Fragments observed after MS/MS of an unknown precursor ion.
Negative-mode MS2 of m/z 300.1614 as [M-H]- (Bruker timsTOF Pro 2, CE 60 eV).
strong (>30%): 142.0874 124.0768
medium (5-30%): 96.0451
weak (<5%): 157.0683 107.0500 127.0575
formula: C18H23NO3
smiles: C=CC(CC(=O)NC1CCC(C(=O)O)CC1)c1ccccc1
